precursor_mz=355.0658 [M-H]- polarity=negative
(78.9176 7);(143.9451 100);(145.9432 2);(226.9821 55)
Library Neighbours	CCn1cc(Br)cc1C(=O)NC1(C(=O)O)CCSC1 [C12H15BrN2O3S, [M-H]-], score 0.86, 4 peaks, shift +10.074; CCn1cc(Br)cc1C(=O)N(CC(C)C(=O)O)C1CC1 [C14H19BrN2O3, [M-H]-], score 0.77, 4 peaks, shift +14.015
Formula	C15H21BrN2O3
Fragments	226.9821 C8H8BrN2O-, 143.9451 C4H3BrN-, 78.9176 Br-
Smiles	CC(CN(C(=O)c1cc(Br)cn1C(C)C)C1CC1)C(=O)O
Instrument	Bruker timsTOF Pro 2
Collision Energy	40 eV
Ccs	184.6
